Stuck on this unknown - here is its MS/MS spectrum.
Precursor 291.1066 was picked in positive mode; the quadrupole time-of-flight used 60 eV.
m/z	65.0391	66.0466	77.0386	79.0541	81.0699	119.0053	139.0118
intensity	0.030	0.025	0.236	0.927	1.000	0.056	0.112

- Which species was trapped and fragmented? [M+H]+
- Formula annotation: C11H13F3N4O2
- Proposed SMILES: CC1(NC(=O)NCc2nc(C(F)(F)F)no2)CC=CC1
